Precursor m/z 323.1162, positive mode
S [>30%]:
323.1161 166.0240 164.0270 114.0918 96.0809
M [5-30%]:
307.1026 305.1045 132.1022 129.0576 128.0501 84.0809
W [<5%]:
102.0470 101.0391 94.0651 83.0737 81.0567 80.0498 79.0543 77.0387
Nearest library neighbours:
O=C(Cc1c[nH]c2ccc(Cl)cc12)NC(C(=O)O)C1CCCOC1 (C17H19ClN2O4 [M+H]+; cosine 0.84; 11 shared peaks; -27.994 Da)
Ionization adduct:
[M+H]+
Mass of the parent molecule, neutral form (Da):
322.1084
Which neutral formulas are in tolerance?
C16H19ClN2O3 (+1.6 ppm), C15H19N2O4P (+2.1 ppm), C9H21F3N4OS2 (-6.1 ppm), C13H23ClN2O3S (-8.9 ppm); 61 CHNOPSFCl formulas within 10 ppm
What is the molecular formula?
C16H19ClN2O3
MS2 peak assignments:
305.1045 C16H18ClN2O2+, 164.0270 C9H7ClN+, 132.1022 C6H14NO2+, 129.0576 C9H7N+, 128.0501 C9H6N+, 114.0918 C6H12NO+, 96.0809 C6H10N+, 84.0809 C5H10N+
Name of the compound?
2-(4-chloro-1H-indol-3-yl)-1-[3-hydroxy-3-(hydroxymethyl)piperidin-1-yl]ethan-1-one
In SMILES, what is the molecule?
O=C(Cc1c[nH]c2cccc(Cl)c12)N1CCCC(O)(CO)C1
MS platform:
Bruker timsTOF Pro 2
Collision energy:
stepped 20/40/60 eV
CCS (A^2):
171.4
